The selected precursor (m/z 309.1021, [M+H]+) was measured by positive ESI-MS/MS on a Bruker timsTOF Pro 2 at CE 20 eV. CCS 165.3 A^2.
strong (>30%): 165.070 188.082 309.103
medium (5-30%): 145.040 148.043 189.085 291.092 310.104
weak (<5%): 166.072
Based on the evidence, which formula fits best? C13H16N4O3S
What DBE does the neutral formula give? 8
Which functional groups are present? amide, sulfonamide, benzene ring, pyrazole
What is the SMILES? c12ccccc1c(C(=O)NCCN1CCCS1(=O)=O)n[nH]2
